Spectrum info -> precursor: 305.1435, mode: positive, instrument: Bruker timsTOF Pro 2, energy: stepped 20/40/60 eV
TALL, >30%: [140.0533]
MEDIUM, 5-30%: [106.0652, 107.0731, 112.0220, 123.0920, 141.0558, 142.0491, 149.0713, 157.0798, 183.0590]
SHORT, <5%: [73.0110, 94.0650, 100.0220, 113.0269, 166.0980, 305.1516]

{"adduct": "[M+H]+", "neutral_mass": "304.1358", "precursor_ion": "C15H21N4OS+", "fragments": "157.0798 C7H13N2S+, 149.0713 C8H9N2O+, 140.0533 C7H10NS+, 112.0220 C5H6NS+, 107.0731 C7H9N+", "formula": "C15H20N4OS", "smiles": "CCC(NC(=O)NCc1ccc(C)nc1)c1nc(C)cs1"}
